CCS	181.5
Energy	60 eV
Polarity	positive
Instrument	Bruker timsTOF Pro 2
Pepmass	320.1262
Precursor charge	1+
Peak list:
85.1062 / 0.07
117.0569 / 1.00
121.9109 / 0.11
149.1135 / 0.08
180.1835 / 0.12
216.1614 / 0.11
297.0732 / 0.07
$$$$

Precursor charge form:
[M+Na]+
neutral_monoisotopic_mass:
297.1365
What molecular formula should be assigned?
C18H19NO3
What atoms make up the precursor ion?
C18H19NNaO3+
Ring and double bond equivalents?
10
Present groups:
amide, methoxy, benzene ring
Deduced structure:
COc1ccc(OC)c(C(=O)N2CCc3ccccc3C2)c1
